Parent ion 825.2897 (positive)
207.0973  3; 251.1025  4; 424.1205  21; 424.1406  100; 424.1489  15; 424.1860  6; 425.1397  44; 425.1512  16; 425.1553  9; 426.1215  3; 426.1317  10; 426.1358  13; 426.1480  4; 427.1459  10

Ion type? [2M+Na]+. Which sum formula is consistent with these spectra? C21H24ClN3O3. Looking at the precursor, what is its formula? C42H48Cl2N6NaO6+. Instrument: Bruker timsTOF Pro 2. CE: 40 eV.
